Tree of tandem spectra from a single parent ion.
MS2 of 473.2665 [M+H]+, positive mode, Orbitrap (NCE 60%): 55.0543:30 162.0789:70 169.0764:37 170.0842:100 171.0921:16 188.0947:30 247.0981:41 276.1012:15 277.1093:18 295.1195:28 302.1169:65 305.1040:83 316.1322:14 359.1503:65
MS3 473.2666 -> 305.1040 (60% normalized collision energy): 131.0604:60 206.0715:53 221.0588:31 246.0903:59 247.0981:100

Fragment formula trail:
C27H33N6O2+ -(C10H20N2)-> C17H13N4O2+
FORMULA: C27H32N6O2
SMILES: COc1cc(C(=O)N2CC(N)CCC2C)cc2nc(-c3cc4cccnc4n3CC3CC3)n(C)c12
